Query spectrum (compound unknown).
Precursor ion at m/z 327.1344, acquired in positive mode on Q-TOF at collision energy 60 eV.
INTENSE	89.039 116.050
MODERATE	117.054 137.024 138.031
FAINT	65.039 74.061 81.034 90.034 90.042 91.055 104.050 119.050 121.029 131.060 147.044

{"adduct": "[M+H]+", "formula": "C18H18N2O4", "smiles": "N#Cc1ccc(CNCC(O)COc2ccc3c(c2)OCO3)cc1"}
